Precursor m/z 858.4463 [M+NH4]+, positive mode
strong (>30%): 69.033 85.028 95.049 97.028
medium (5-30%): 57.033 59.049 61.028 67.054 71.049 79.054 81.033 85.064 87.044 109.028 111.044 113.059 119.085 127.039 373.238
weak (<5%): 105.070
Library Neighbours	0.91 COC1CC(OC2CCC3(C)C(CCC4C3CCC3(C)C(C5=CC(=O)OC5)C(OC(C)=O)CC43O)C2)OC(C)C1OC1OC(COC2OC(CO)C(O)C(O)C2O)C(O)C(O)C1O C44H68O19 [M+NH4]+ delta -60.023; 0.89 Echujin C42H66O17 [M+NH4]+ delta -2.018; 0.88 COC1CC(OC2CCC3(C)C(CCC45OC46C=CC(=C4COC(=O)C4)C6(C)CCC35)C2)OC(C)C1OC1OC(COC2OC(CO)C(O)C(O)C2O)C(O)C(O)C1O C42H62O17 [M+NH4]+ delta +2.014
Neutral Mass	840.4144
Formula	C42H64O17
Fragments	113.059 C6H9O2+; 97.028 C5H5O2+; 95.049 C6H7O+; 85.028 C4H5O2+; 81.033 C5H5O+; 71.049 C4H7O+; 69.033 C4H5O+; 67.054 C5H7+
Np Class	Terpenoids; Steroids
Smiles	COC1CC(OC2CCC3(C)C(CCC45CCC(C6=CC(=O)OC6)C(C)(CCC43)C5=O)C2)OC(C)C1OC1OC(COC2OC(CO)C(O)C(O)C2O)C(O)C(O)C1O
Instrument	Orbitrap ID-X
Collision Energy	60% (normalized)
